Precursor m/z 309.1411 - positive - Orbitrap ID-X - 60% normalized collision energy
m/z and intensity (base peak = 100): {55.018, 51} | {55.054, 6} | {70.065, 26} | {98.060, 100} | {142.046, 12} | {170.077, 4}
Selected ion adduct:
[M+H]+
Enter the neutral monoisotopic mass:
308.1336
Which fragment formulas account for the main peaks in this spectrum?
98.060 C5H8NO+; 70.065 C4H8N+; 55.018 C3H3O+
Annotation, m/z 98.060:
C5H8NO+
Neutral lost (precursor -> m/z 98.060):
C11H11F2NO
What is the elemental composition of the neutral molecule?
C16H18F2N2O2
Calc. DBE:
8
What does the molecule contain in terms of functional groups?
amide, lactam, benzene ring, aryl fluoride
Proposed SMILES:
O=C1CCCC(CC(=O)N2CCCc3cc(F)c(F)cc32)N1
